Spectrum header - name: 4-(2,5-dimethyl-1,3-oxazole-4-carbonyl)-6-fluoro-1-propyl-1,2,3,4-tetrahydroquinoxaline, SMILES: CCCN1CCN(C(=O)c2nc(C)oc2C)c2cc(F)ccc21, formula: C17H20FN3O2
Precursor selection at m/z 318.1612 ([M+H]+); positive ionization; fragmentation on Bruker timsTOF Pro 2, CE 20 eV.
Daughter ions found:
318.1622 (529) 275.1073 (26) 260.1206 (37) 194.1220 (395) 193.1145 (159) 165.0831 (36) 142.0506 (21) 124.0400 (999)
Collision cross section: 171.7
